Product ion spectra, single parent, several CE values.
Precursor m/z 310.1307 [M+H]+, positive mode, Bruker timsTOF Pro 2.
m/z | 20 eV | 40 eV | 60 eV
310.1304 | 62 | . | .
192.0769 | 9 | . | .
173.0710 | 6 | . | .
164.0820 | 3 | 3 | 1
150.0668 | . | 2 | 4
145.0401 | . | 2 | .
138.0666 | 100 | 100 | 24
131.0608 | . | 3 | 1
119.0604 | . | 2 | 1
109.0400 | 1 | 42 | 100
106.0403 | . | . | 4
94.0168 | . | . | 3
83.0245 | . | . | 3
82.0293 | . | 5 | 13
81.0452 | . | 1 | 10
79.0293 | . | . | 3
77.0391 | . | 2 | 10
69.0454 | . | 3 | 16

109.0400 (C5H5N2O+) becomes the base peak at high energy, while 138.0666 (C6H8N3O+) holds that role at low energy.
Assigned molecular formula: C16H15N5O2. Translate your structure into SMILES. COc1ccnc(N2CC(c3nc(-c4ccccc4)no3)C2)n1.
